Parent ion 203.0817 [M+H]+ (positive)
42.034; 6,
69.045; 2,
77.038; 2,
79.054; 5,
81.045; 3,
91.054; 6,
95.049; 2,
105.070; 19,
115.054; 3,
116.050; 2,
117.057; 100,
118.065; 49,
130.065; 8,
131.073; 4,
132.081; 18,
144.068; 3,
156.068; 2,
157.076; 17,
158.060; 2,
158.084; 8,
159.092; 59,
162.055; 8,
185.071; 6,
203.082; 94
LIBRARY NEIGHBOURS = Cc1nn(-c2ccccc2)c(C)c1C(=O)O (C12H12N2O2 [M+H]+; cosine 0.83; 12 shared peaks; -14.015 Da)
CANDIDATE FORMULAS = C11H10N2O2 (+1.0 ppm), C6H13F3N2S (-3.6 ppm), C8H11FN2O3 (-4.7 ppm); 4 CHNOPSFCl formulas within 5 ppm
FORMULA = C11H10N2O2
FRAGMENTS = 185.071 C11H9N2O+, 159.092 C10H11N2+, 158.084 C10H10N2+, 157.076 C10H9N2+, 91.054 C7H7+, 79.054 C6H7+
SMILES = Cc1cc(-n2ccnc2)ccc1C(=O)O
INSTRUMENT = Orbitrap ID-X
COLLISION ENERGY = NCE 45
